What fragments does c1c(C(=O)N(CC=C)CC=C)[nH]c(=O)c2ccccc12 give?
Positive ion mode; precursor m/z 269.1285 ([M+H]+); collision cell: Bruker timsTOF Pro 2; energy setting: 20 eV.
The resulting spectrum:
LARGE (over 30%)	172.0401 [C10H6NO2+]	144.0452 [C9H6NO+]
MEDIUM (5 to 30%)	269.1288 [C16H17N2O2+]	212.0713 [C13H10NO2+]	211.0867 [C13H11N2O+]	186.0919
SMALL (up to 5%)	199.0509 [C11H7N2O2+]	184.0759
